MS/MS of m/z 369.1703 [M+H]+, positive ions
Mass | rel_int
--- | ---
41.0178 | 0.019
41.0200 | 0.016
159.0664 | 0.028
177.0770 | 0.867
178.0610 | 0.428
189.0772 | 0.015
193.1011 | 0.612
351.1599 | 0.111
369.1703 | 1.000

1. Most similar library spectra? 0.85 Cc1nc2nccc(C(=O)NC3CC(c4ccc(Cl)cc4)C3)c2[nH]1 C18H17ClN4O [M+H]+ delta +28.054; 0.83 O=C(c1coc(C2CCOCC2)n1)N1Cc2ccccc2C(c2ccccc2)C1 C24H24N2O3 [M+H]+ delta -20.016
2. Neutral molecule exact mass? 368.1637
3. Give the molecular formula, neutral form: C23H20N4O
4. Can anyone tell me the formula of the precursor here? C23H21N4O+
5. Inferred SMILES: Cc1nc2nccc(C(=O)N3CCc4ccccc4C3c3ccccc3)c2[nH]1
6. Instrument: Orbitrap ID-X
7. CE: NCE 20%
